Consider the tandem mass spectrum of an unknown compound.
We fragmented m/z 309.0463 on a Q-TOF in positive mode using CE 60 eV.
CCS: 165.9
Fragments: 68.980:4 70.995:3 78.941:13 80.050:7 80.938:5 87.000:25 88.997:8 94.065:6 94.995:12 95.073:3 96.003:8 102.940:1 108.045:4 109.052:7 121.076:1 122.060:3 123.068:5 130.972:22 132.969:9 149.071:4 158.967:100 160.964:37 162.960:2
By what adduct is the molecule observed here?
[M+H]+
Mass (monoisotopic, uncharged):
308.0386
Precursor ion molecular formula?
C14H14ClN2O2S+
Identify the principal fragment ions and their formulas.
158.967 C6H4ClOS+; 149.071 C8H9N2O+; 130.972 C5H4ClS+; 108.045 C6H6NO+; 96.003 C5H4S+; 94.995 C5H3S+; 94.065 C6H8N+; 80.050 C5H6N+
Can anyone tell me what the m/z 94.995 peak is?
C5H3S+
Q: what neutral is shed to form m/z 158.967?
C8H10N2O
What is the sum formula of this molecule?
C14H13ClN2O2S
RDBE:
9
Which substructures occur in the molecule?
amide, pyridine, thiophene, aryl chloride
What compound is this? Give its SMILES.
C1CN(C(=O)c2scc(C)c2Cl)c2cc(C)cnc2O1
